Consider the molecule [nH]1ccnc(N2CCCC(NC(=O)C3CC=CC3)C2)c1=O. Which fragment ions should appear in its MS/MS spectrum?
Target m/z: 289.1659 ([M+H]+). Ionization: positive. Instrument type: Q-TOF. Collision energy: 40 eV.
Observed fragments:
{[178.099,100]; [124.051,48]; [150.067,45]; [67.055,19]; [84.081,10]; [137.071,7]; [97.040,5]; [112.051,5]}
CCS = 167.5
